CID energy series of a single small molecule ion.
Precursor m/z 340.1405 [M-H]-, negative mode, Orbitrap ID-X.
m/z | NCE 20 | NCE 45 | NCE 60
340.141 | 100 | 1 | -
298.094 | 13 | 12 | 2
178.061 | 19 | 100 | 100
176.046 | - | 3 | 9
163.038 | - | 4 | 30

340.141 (C17H18N5O3-) is most intense at low collision energy but is overtaken by 178.061 (C8H8N3O2-) at high collision energy.
FRAGMENTS: 298.094 C14H12N5O3-; 178.061 C8H8N3O2-
FORMULA: C17H19N5O3
SMILES: c1ncccc1NC(=O)c1cc2c(=O)n(C)c(=O)n(C)c2n1CCC
